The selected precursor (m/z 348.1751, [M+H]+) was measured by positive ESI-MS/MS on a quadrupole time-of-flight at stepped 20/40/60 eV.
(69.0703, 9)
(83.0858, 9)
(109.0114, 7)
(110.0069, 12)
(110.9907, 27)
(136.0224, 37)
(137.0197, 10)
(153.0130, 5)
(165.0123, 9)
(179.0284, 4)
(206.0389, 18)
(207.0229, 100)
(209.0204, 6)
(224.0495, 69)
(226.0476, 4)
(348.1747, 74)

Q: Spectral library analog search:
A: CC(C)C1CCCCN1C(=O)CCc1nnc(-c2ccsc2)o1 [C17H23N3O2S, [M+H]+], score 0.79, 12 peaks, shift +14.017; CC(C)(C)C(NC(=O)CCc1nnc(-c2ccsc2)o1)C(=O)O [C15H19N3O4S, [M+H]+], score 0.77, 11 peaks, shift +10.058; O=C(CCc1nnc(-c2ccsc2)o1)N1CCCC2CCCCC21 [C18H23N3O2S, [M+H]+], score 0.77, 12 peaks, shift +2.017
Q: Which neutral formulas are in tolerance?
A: C13H20F3N7O (-0.9 ppm), C18H25N3O2S (+3.1 ppm), C16H27FNO4P (+4.8 ppm), C13H23F2N7S (-7.3 ppm), C14H29Cl2F2N3 (-8.2 ppm); 48 CHNOPSFCl formulas within 10 ppm
Q: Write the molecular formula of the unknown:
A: C18H25N3O2S
Q: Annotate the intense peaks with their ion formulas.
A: 206.0389 C9H8N3OS+; 165.0123 C7H5N2OS+; 83.0858 C6H11+
Q: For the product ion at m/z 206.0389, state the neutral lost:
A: C9H18O
Q: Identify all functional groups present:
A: amide, thiophene
Q: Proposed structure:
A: CCC(NC(=O)CCc1nnc(-c2ccsc2)o1)C1CCCCC1
